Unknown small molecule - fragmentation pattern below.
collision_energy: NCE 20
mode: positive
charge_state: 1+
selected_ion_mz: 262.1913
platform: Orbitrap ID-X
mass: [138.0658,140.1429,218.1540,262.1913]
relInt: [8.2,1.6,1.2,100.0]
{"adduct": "[M+H]+", "precursor_ion": "C15H24N3O+", "fragments": "138.0658 C6H8N3O+", "formula": "C15H23N3O", "smiles": "CCC(NC(=O)Cc1cncnc1)C1CCCCC1"}
